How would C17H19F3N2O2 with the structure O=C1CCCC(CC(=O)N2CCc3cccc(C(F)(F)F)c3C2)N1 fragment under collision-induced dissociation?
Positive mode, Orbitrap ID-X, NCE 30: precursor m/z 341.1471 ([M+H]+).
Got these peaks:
98.0599 100 C5H8NO+
124.0756 3 C7H10NO+
140.0705 21 C7H10NO2+
182.0776 17 C10H10F2N+
202.0837 54 C10H11F3N+
224.0882 26 C12H12F2NO+
244.0944 54 C12H13F3NO+
341.1468 15 C17H20F3N2O2+
